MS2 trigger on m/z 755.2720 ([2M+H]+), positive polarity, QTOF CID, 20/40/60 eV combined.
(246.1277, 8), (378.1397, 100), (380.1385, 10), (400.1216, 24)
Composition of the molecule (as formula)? C17H20FN5O2S. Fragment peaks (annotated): 378.1397 C17H21FN5O2S+.
